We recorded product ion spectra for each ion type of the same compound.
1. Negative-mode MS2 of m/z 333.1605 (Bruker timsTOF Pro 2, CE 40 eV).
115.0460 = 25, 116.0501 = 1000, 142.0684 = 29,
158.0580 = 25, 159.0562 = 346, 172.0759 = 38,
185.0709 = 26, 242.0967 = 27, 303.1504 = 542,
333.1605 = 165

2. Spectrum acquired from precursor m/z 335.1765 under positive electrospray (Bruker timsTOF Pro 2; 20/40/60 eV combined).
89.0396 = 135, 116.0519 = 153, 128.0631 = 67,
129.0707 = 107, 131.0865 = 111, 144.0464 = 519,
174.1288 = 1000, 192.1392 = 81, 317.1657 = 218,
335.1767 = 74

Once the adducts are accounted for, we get 334.1678 from 333.1605 as [M-H]-; 334.1692 from 335.1765 as [M+H]+.
1. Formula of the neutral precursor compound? C21H22N2O2
2. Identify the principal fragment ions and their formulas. from the [M-H]- precursor, 303.1504 C20H19N2O-; 172.0759 C11H10NO-; 159.0562 C9H7N2O-; 116.0501 C8H6N-
3. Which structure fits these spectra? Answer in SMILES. O=C(c1cc2ccccc2[nH]1)N1CCC(c2ccccc2CO)CC1
